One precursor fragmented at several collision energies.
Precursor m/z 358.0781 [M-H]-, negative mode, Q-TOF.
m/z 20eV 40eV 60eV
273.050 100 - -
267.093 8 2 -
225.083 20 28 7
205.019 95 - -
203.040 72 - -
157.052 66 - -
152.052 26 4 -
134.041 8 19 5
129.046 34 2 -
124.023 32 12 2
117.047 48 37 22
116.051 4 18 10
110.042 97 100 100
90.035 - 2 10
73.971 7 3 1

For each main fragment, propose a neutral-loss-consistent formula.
205.019 C8H5N4OS-, 203.040 C9H7N4S-, 157.052 C8H5N4-, 152.052 C8H7FNO-, 134.041 C8H5FN-, 116.051 C8H6N-, 110.042 C6H5FN-, 90.035 C6H4N-
Which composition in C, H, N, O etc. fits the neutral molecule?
C16H14FN5O2S
Annotated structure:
O=C(CS(=O)Cc1nnnn1-c1ccccc1)Nc1cccc(F)c1
